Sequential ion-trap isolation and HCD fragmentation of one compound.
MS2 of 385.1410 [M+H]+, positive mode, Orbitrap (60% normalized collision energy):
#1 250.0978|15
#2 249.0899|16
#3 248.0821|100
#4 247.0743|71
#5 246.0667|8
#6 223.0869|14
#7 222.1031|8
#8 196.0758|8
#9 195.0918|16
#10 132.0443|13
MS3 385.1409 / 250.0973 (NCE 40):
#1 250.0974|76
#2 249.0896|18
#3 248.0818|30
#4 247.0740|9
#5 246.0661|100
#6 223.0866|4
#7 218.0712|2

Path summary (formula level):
C21H17N6O2+, minus C6H5N3O gives C15H12N3O+
1. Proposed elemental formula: C21H16N6O2
2. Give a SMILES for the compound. O=C(Nc1cccc(Cn2nc3ccccn3c2=O)c1)c1ccc2cncn2c1
